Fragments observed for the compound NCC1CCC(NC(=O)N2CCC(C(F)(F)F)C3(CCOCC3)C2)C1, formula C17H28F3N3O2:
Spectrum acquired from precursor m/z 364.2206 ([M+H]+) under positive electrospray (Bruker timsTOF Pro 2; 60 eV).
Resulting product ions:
224.127 38 C10H17F3NO+
180.100 22 C8H13F3N+
178.085 100 C8H11F3N+
164.069 31 C7H9F3N+
135.042 21 C6H6F3+
115.036 16
81.071 82 C6H9+
79.055 39
